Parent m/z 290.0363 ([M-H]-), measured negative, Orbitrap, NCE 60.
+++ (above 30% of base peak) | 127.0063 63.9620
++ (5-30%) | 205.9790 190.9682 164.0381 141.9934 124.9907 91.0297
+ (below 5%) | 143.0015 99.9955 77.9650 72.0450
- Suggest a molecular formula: C10H14ClN3O3S
- Identify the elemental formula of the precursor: C10H13ClN3O3S-
- Deduced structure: CC1(NS(=O)(=O)c2cc(Cl)cnc2N)CCOC1
